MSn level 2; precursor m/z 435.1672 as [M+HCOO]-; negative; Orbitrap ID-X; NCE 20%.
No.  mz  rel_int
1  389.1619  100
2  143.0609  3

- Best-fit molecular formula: C22H22N4O3
- Canonical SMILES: Cc1c(NC(=O)c2cnn(-c3ccccc3)c2)cccc1C(=O)N1CCOCC1
